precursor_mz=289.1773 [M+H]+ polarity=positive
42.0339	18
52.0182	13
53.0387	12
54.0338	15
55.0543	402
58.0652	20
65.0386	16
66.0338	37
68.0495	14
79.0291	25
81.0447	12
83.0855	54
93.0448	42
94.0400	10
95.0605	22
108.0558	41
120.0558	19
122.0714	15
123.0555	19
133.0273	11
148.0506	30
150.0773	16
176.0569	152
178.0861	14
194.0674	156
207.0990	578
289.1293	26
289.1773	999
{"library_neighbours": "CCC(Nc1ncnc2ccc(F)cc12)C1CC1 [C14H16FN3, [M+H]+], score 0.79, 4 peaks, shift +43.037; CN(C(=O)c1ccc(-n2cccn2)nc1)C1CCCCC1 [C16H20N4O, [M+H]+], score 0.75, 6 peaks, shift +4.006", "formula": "C14H20N6O", "precursor_ion": "C14H21N6O+", "fragments": "207.0990 C8H11N6O+, 176.0569 C7H6N5O+, 148.0506 C7H6N3O+, 83.0855 C6H11+, 66.0338 C4H4N+, 55.0543 C4H7+", "smiles": "CN(C(=O)c1n[nH]nc1-c1ccnn1C)C1CC(C)(C)C1", "instrument": "Orbitrap ID-X, MSn scans merged into one pseudo-MS2", "collision_energy": "NCE 15/20/40/45/60 merged"}
